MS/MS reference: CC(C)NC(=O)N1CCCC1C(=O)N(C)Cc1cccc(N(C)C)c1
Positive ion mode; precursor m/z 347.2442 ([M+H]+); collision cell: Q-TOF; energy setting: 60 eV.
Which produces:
70.0649 100.0
77.0382 12.3
91.0544 36.0
93.0697 15.6
94.0651 10.0
105.0698 5.6
118.0653 13.6
119.0730 18.8
121.0886 8.9
132.0809 3.8
133.0884 9.5
134.0967 88.6
